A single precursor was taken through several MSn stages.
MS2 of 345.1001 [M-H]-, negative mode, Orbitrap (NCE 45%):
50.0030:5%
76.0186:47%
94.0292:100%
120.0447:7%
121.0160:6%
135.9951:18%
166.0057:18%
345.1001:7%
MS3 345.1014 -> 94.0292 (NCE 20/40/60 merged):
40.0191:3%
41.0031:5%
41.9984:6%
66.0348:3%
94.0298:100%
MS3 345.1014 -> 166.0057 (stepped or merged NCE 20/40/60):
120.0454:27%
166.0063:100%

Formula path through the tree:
C18H18ClN2O3- -(C13H14ClNO2)-> C5H4NO-
C18H18ClN2O3- -(C10H13NO2)-> C8H5ClNO-
Deduce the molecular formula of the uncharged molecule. C18H19ClN2O3
What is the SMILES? O=C(NCc1ccc(Cl)cc1)c1ccc(OCC2CCCO2)nc1
